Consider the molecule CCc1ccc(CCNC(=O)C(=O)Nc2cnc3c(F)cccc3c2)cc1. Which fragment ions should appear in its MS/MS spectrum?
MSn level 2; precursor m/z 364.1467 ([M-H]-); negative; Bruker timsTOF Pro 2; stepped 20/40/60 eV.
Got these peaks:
strong (>30%): 161.0520 [C9H6FN2-] 364.1477 [C21H19FN3O2-]
medium (5-30%): 134.0408 293.1469
Collision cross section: 197.7
